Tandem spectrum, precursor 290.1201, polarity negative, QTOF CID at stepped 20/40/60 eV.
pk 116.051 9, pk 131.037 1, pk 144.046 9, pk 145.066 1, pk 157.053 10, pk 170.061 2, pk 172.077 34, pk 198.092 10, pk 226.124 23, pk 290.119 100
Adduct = [M-H]-
Candidate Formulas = C16H18FNO3 (+1.0 ppm), C11H21F4NOS (-2.1 ppm), C13H19F2NO4 (-2.9 ppm), C11H19ClFN5O (+4.0 ppm), C14H18ClN5 (+7.9 ppm); 22 CHNOPSFCl formulas within 10 ppm
Formula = C16H18FNO3
Smiles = C(=O)(O)C1CCN(C(=O)C2(Cc3ccccc3F)CC2)C1
